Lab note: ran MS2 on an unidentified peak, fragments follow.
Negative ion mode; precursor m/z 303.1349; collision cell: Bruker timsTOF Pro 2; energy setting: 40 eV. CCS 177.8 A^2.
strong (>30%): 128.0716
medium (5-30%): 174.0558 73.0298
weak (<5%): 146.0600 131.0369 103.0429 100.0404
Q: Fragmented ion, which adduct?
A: [M-H]-
Q: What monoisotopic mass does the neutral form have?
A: 304.1423
Q: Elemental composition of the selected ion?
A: C16H19N2O4-
Q: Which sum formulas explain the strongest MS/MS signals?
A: 174.0558 C10H8NO2-, 128.0716 C6H10NO2-, 100.0404 C4H6NO2-, 73.0298 C3H5O2-
Q: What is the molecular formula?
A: C16H20N2O4
Q: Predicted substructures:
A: carboxylic acid; amide; benzene ring
Q: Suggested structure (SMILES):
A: CC(=O)Nc1ccc(CC(=O)N(C2CC2)C(C)C(=O)O)cc1
